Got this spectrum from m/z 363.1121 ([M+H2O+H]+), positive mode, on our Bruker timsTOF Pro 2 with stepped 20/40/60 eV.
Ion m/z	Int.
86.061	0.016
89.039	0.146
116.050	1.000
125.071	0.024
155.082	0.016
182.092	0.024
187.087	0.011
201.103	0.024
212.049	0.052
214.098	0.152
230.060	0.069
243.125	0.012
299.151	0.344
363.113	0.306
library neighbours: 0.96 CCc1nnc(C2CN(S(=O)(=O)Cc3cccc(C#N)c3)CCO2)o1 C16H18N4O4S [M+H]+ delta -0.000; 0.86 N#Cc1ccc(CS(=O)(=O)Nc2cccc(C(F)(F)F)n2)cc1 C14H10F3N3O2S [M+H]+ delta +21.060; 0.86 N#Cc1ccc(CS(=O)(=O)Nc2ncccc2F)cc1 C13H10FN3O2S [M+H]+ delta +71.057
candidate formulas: C8H18ClFN8O2S (-1.0 ppm), C17H9FN8 (+2.4 ppm), C18H17ClN2O3 (+4.3 ppm); 90 CHNOPSFCl formulas within 10 ppm
formula: C18H17ClN2O3
fragments: 230.060 C16H8NO+; 116.050 C8H6N+; 89.039 C7H5+
smiles: CNC(=O)C1Cc2ccccc2N1C(=O)COc1ccc(Cl)cc1
